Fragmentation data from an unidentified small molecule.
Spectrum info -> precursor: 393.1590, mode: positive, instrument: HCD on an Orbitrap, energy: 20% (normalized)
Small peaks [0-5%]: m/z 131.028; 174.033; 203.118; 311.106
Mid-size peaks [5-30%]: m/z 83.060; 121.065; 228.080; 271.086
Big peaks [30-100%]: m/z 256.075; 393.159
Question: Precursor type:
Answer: [M+H]+
Question: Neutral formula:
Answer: C18H24N4O4S
Question: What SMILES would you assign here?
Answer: COc1cccc(CNC(=O)C2CCN(S(=O)(=O)c3cn(C)cn3)CC2)c1
Question: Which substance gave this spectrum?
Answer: N-[(3-METHOXYPHENYL)METHYL]-1-[(1-METHYL-1H-IMIDAZOL-4-YL)SULFONYL]PIPERIDINE-4-CARBOXAMIDE
